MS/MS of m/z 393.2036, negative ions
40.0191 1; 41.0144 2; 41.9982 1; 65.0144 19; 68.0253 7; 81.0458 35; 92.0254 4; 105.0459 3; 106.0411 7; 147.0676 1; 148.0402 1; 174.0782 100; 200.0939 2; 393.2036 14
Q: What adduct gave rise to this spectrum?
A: [M-H]-
Q: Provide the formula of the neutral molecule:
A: C21H26N6O2
Q: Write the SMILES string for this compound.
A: CCCCOc1ccc(C(=O)NCCNc2cc(-n3ccnc3C)ncn2)cc1
Q: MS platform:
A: Orbitrap ID-X, MSn scans merged into one pseudo-MS2
Q: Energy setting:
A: stepped or merged NCE 20/40/45/60
